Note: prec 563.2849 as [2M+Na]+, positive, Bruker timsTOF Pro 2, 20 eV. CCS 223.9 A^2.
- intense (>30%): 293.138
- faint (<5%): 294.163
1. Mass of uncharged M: 270.1481
2. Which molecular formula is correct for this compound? C15H18N4O
